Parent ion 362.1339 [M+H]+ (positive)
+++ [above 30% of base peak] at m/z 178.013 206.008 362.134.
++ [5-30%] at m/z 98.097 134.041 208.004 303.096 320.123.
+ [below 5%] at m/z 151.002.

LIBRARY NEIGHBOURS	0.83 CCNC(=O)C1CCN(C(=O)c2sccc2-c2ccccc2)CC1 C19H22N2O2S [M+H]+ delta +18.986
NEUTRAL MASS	361.1260
CANDIDATE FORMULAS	C18H20FN3O2S (+1.7 ppm), C9H21ClFN7O5 (-2.9 ppm), C12H22F3N3O4S (-4.7 ppm), C13H18F3N7S (-8.4 ppm); 88 CHNOPSFCl formulas within 10 ppm
FORMULA	C18H20FN3O2S
FRAGMENTS	320.123 C16H19FN3OS+, 303.096 C16H16FN2OS+, 206.008 C10H5FNOS+, 178.013 C9H5FNS+, 98.097 C6H12N+
NAME	N-({1-[2-(4-fluorophenyl)-1,3-thiazole-4-carbonyl]piperidin-4-yl}methyl)acetamide
SMILES	CC(=O)NCC1CCN(C(=O)c2csc(-c3ccc(F)cc3)n2)CC1
INSTRUMENT	Bruker timsTOF Pro 2
COLLISION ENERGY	stepped 20/40/60 eV
CCS	180.5
